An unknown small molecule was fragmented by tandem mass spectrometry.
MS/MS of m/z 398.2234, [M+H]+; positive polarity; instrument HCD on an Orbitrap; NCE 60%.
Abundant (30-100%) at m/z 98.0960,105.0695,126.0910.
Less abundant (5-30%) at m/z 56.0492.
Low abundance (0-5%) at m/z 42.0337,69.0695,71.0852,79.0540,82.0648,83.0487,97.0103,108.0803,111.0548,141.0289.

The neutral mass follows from [M+H]+ as 398.2234 - 1.0073 = 397.2161 Da.
Accurate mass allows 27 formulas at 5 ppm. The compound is C23H28FN3O2 (-1.1 ppm, 11 rings plus double bonds).
Peak-by-peak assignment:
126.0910 C7H12NO+, loss of C16H17FN2O
105.0695 C8H9+, loss of C15H20FN3O2
98.0960 C6H12N+, loss of C17H17FN2O2
82.0648 C5H8N+, loss of C18H21FN2O2
69.0695 C5H9+, loss of C18H20FN3O2
56.0492 C3H6N+, loss of C20H23FN2O2
42.0337 C2H4N+, loss of C21H25FN2O2
Each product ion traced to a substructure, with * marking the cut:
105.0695 *Cc1ccc(C)cc1
98.0960 *N1CCC(*)(C)CC1
The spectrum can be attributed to N1-(3-FLUORO-4-METHYLPHENYL)-4-METHYL-N4-[(4-METHYLPHENYL)METHYL]PIPERIDINE-1,4-DICARBOXAMIDE, C23H28FN3O2, Cc1ccc(CNC(=O)C2(C)CCN(C(=O)Nc3ccc(C)c(F)c3)CC2)cc1.
